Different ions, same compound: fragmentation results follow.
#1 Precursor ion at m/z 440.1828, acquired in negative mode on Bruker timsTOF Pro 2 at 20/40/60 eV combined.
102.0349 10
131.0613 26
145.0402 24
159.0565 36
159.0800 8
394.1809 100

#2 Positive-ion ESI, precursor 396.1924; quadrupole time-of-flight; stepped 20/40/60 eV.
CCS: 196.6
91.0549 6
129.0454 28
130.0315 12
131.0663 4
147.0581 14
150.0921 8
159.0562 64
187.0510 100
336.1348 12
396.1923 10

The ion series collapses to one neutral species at 395.1846 from 440.1828 as [M+HCOO]-; 395.1851 from 396.1924 as [M+H]+.
Formula: C22H25N3O4
Fragments: from the [M+HCOO]- precursor, 394.1809 C22H24N3O4-, 159.0800 C11H11O-, 159.0565 C9H7N2O-, 145.0402 C8H5N2O-, 131.0613 C8H7N2-
Smiles: COc1ccccc1C(CNC(=O)Cn1cnc2ccccc2c1=O)OC(C)C
Name: N-[2-(2-methoxyphenyl)-2-(propan-2-yloxy)ethyl]-2-(4-oxo-3,4-dihydroquinazolin-3-yl)acetamide
